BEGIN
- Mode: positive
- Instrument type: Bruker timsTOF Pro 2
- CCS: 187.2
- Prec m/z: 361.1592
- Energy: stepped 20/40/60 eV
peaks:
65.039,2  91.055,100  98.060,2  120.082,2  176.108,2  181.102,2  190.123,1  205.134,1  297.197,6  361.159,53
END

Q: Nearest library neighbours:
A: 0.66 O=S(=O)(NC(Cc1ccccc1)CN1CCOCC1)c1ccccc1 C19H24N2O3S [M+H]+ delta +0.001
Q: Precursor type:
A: [M+H]+
Q: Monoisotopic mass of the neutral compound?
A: 360.1508
Q: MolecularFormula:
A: C19H24N2O3S
Q: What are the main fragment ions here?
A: 91.055 C7H7+
Q: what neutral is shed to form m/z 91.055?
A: C12H18N2O3S
Q: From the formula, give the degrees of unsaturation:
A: 9
Q: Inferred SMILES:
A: O=S(=O)(Cc1ccccc1)NCC1CN(Cc2ccccc2)CCO1
